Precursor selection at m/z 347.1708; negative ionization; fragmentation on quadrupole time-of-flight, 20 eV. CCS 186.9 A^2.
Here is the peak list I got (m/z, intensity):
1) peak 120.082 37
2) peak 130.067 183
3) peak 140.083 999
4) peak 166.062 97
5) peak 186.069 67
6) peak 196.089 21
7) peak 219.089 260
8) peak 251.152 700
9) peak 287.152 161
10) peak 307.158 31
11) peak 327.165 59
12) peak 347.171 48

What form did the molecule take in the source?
[M-H]-
What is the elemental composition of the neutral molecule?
C15H23F3N4O2
Best-matching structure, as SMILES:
COCCn1cc(NC(=O)N(CCC(F)(F)F)C2CCCC2)cn1
Which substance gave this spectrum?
1-cyclopentyl-3-[1-(2-methoxyethyl)-1H-pyrazol-4-yl]-1-(3,3,3-trifluoropropyl)urea
